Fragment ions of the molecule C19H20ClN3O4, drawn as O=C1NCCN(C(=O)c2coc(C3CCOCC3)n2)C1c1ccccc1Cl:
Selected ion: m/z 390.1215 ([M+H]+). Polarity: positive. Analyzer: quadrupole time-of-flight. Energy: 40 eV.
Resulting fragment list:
125.0161:0.024 150.0554:0.028 152.0712:0.033 166.0430:0.029 179.0824:0.101 180.0663:0.237 198.0768:0.023 220.1086:0.123 222.1243:0.094 223.1088:1.000
